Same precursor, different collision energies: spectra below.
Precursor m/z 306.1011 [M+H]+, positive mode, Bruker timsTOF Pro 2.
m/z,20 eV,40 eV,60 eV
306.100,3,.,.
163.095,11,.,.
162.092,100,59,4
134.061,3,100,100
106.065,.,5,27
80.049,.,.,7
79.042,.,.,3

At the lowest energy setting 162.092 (C10H12NO+) is the base peak; at the highest, 134.061 (C8H8NO+) is.
Identify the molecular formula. C15H16ClN3O2. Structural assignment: O=C(NC1CCCOC1c1ccncc1)c1cc(Cl)c[nH]1.
